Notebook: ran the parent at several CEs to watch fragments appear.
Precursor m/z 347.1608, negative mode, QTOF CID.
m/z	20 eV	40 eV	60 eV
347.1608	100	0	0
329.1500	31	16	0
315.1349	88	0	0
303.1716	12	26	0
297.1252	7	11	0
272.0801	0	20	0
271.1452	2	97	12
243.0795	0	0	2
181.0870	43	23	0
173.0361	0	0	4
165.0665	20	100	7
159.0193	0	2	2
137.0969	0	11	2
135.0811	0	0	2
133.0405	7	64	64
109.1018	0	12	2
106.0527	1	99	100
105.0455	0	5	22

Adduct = [M-H]-
Fragments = 329.1500 C18H21N2O4-; 315.1349 C17H19N2O4-; 303.1716 C17H23N2O3-; 297.1252 C17H17N2O3-; 272.0801 C14H12N2O4-; 271.1452 C16H19N2O2-; 181.0870 C10H13O3-; 165.0665 C8H9N2O2-
Formula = C18H24N2O5
Smiles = COC(=O)Nc1ccc(NC(=O)CC2(C(=O)O)CCCCCC2)cc1
Name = 1-[({4-[(methoxycarbonyl)amino]phenyl}carbamoyl)methyl]cycloheptane-1-carboxylic acid
